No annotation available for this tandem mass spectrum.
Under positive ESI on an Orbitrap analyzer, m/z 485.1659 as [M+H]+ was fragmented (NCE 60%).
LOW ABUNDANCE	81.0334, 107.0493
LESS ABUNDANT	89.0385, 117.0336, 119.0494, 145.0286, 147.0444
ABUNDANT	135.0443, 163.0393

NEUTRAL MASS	484.1581
PRECURSOR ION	C22H29O12+
FORMULA	C22H28O12
GROUPS	ester; lactone; phenol; alcohol; glycoside; benzene ring
SMILES	CC(COC1OC(COC(=O)C=Cc2ccc(O)c(O)c2)C(O)C(O)C1O)C1(O)COC(=O)C1
